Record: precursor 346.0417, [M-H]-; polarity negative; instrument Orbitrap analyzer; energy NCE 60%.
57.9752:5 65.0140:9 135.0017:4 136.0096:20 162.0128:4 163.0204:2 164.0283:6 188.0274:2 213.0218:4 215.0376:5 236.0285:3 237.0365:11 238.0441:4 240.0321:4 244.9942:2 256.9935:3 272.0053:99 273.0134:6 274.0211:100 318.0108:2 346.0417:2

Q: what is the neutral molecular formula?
C16H14ClN3O2S
Peak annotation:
274.0211 C13H9ClN3S-; 272.0053 C13H7ClN3S-; 164.0283 C7H6N3S-
Precursor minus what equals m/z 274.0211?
C3H4O2
Which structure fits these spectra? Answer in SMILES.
CCOC(=O)c1sc2ncnc(Nc3ccc(Cl)cc3)c2c1C
State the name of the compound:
ethyl 4-(4-chloroanilino)-5-methylthieno[2,3-d]pyrimidine-6-carboxylate
